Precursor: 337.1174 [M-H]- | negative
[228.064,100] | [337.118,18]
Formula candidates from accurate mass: C17H17F3N2O2 (+1.4 ppm), C17H20F2N2OS (-5.2 ppm), C12H23F4O4P (-6.9 ppm), C20H14N6 (-9.8 ppm); 71 CHNOPSFCl formulas within 10 ppm
Neutral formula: C17H17F3N2O2
Unsaturation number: 9
Substructures: amide; benzene ring; trifluoromethyl
Annotated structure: Cc1noc(C)c1CNC(=O)C1CC1c1ccccc1C(F)(F)F
Which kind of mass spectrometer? Bruker timsTOF Pro 2
Collision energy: 20 eV
Collision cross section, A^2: 180.3
